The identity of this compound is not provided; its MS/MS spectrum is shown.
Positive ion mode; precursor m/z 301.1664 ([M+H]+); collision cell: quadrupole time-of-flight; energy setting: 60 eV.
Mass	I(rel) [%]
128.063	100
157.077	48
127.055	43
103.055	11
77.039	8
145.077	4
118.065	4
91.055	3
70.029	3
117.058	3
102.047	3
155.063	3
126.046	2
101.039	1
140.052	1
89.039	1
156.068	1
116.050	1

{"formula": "C16H20N4O2", "smiles": "CC1COCCN1C(=O)NCc1ccc(-c2ccn[nH]2)cc1"}
